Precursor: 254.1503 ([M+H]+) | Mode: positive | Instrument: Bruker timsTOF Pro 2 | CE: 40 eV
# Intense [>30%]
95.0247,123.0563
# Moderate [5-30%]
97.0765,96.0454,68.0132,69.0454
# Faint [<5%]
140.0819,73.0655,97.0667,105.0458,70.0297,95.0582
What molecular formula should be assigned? C12H19N3O3. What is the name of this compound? 3-[(1-ethyl-1H-pyrazol-4-yl)formamido]-3-methylpentanoic acid. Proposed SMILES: CCn1cc(C(=O)NC(C)(CC)CC(=O)O)cn1.
